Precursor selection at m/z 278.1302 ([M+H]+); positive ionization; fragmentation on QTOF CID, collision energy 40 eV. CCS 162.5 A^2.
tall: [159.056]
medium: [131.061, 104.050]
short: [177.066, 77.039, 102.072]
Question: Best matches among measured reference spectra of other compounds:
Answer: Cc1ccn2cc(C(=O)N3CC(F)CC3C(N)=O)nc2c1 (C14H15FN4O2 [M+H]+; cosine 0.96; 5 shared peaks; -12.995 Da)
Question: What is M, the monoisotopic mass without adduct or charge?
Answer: 277.1227
Question: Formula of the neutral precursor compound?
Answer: C14H16FN3O2
Question: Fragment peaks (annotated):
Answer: 159.056 C9H7N2O+; 131.061 C8H7N2+
Question: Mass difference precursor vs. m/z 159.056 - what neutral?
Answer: C5H10FNO
Question: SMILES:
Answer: Cc1ccn2cc(C(=O)N3CC(F)CC3CO)nc2c1
